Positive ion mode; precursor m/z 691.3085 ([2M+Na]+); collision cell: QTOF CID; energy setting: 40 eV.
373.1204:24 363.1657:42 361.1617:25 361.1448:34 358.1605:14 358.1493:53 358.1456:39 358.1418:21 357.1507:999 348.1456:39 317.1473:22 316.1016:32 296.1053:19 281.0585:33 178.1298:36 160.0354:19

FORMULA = C17H20F2N4O
PRECURSOR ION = C34H40F4N8NaO2+
